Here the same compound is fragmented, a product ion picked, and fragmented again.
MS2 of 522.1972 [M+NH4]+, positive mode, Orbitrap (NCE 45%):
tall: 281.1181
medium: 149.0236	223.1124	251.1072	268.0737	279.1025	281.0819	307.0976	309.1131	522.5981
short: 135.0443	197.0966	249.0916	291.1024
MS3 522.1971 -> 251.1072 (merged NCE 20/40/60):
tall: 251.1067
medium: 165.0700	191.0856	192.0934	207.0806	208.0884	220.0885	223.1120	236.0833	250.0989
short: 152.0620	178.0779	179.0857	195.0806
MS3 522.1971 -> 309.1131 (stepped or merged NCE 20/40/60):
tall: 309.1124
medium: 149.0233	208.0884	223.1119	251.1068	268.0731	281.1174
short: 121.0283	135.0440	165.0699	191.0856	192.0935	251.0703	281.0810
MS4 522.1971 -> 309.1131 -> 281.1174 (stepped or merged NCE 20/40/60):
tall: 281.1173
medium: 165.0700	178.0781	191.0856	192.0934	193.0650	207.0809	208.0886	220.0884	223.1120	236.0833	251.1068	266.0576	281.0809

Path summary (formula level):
C25H32NO11+ -(C8H17NO9)-> C17H15O2+
C25H32NO11+ -(C6H15NO7)-> C19H17O4+ -(CO)-> C18H17O3+
formula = C25H28O11
class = Phenylpropanoids and polyketides > 2-arylbenzofuran flavonoids
np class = Shikimates and Phenylpropanoids / Lignans / Neolignans
smiles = COc1cc(C(O)CCOC2OC(CO)C(O)C(O)C2O)cc2cc(-c3ccc4c(c3)OCO4)oc12
reported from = Styrax obassis
